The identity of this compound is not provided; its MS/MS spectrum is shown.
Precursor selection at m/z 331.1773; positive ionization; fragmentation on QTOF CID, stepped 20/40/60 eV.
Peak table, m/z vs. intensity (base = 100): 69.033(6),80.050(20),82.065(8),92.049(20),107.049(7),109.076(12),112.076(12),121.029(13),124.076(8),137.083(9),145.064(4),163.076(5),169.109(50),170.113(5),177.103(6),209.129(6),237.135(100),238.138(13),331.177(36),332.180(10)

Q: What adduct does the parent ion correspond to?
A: [M+H]+
Q: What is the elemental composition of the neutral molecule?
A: C17H22N4O3
Q: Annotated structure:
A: COC1CN(C(=O)CCCOc2ccccc2)CC1c1c[nH]nn1
